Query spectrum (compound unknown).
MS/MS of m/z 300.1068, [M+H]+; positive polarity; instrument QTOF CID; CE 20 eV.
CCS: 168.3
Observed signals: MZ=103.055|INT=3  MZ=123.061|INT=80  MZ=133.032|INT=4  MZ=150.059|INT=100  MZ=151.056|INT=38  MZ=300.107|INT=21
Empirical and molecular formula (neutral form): C14H18FNO3S. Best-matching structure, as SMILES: O=C(CCc1cccc(F)c1)NC1CCCS(=O)(=O)C1.
